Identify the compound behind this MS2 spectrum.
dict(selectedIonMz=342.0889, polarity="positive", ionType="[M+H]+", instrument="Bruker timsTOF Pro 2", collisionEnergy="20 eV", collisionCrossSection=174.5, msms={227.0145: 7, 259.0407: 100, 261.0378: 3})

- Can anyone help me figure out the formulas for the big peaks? 259.0407 C11H13Cl2N2O+, 227.0145 C10H9Cl2N2+
- Calculated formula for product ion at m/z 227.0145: C10H9Cl2N2+
- Molecular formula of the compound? C14H17Cl2N5O
- Unsaturation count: 8
- Structure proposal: n1(C)cnnc1C1CC(OC)CN1Cc1ncc(Cl)cc1Cl
- What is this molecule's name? 3,5-dichloro-2-{[(2S,4R)-4-methoxy-2-(4-methyl-4H-1,2,4-triazol-3-yl)pyrrolidin-1-yl]methyl}pyridine
